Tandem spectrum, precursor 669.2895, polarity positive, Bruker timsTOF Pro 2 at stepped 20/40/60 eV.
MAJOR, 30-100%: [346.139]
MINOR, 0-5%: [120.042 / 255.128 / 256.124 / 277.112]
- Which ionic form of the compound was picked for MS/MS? [2M+Na]+
- Which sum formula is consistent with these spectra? C16H17N7O
- Output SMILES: c1cn(CC2CCCN2C(=O)c2cc(-n3cccn3)ccn2)nn1
